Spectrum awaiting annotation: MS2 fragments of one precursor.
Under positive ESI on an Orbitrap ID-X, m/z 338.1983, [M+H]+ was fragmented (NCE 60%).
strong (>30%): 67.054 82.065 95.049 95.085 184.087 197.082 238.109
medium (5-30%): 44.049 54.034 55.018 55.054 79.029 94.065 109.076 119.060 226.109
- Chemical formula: C19H23N5O
- Output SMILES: N(C)(CC1CCCCC1O)c1ccc2nnc(-c3ccccc3)n2n1
